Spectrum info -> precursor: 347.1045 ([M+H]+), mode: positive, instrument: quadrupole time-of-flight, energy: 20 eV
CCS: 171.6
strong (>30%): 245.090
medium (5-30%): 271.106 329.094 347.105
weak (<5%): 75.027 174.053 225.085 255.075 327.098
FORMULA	C15H17F3N2O2S
SMILES	c1(C(F)(F)F)ccccc1N1CCC(NC(=O)C(C)SC)C1=O
